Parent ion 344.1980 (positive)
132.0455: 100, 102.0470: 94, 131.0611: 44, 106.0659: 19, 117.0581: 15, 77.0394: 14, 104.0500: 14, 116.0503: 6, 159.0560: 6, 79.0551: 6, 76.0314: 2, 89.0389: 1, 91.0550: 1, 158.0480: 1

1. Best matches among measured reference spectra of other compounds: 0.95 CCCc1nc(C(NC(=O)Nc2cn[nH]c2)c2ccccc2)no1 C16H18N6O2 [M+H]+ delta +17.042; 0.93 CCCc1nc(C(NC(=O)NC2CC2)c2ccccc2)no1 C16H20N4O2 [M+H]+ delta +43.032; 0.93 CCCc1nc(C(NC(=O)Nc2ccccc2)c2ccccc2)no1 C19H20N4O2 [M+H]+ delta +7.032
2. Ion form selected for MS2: [M+H]+
3. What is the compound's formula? C19H25N3O3
4. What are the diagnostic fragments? 77.0394 = phenyl
5. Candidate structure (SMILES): CCCc1nc(C(NC(=O)COC2CCCC2)c2ccccc2)no1
6. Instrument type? Bruker timsTOF Pro 2
7. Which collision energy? 60 eV
8. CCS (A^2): 186.8
